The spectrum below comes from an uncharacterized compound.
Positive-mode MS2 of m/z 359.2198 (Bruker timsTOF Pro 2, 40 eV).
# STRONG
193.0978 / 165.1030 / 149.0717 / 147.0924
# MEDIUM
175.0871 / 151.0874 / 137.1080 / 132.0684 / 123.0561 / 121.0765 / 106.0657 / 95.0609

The [M+H]+ assignment implies a neutral mass of 359.2198 - 1.0073 = 358.2125 Da.
Exam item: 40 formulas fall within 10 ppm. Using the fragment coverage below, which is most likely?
C15H27FN6O3 -1.0 ppm, 94%
C18H26N6O2 +2.2 ppm, 100%
C16H31N4O3P -2.4 ppm, 94%
C13H27ClN10 +4.6 ppm, 94%
C18H26N6O2 is favoured by the fragmentation data (+2.2 ppm; RDBE 9).
With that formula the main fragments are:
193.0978 C10H13N2O2+, loss of C8H14N4
175.0871 C10H11N2O+, loss of C8H16N4O
165.1030 C9H13N2O+, loss of C9H14N4O
149.0717 C8H9N2O+, loss of C10H18N4O
147.0924 C9H11N2+, loss of C9H16N4O2
137.1080 C8H13N2+, loss of C10H14N4O2
123.0561 C6H7N2O+, loss of C12H20N4O
121.0765 C7H9N2+, loss of C11H18N4O2
106.0657 C7H8N+, loss of C11H19N5O2
Substructure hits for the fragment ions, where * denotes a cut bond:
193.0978 *C(=O)c1cn(C)nc1C1CCOCC1
165.1030 *c1cn(C)nc1C1CCOCC1
149.0717 *c1cn(*)nc1C1CCOCC1
All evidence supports C18H26N6O2 with the connectivity Cn1cc(C(=O)N2CCCC(Cn3ccnn3)C2)c(C2CCOCC2)n1.
